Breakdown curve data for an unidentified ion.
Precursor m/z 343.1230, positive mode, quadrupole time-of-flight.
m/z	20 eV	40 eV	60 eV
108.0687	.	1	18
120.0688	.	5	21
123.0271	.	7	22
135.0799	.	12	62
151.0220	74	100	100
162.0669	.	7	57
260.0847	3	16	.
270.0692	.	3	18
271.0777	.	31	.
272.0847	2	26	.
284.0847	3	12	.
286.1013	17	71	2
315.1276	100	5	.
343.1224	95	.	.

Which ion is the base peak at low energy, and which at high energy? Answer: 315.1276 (C16H19N4OS+) and 151.0220 (C8H7OS+), respectively.
1. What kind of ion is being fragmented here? [M+H]+
2. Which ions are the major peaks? 315.1276 C16H19N4OS+, 286.1013 C15H16N3OS+, 284.0847 C15H14N3OS+, 272.0847 C14H14N3OS+, 270.0692 C14H12N3OS+, 260.0847 C13H14N3OS+, 162.0669 C8H8N3O+, 151.0220 C8H7OS+
3. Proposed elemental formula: C17H18N4O2S
4. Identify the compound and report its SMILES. CSc1ccccc1C(=O)Nc1ccc(N2CCNC(=O)C2)nc1
